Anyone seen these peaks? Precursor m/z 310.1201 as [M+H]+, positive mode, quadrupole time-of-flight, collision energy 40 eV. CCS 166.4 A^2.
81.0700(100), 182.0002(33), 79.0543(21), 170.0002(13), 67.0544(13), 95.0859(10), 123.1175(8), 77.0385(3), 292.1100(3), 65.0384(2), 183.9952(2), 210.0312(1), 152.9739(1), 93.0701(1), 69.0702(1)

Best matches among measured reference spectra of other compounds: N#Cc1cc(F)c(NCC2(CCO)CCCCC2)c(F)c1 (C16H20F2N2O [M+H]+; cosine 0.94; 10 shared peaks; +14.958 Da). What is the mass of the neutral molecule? 309.1123. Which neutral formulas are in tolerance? C12H18F3N3OS (+1.8 ppm), C10H15N9OS (+2.6 ppm), C8H17FN7O3P (+4.4 ppm), C14H17ClFN5 (-9.1 ppm), C10H12FN9O2 (+9.8 ppm); 39 CHNOPSFCl formulas within 10 ppm. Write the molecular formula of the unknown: C12H18F3N3OS. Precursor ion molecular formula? C12H19F3N3OS+. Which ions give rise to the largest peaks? 182.0002 C4H3F3N3S+; 170.0002 C3H3F3N3S+; 81.0700 C6H9+; 79.0543 C6H7+; 67.0544 C5H7+. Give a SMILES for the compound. OC1CCCCC1CCCNc1nnc(C(F)(F)F)s1.
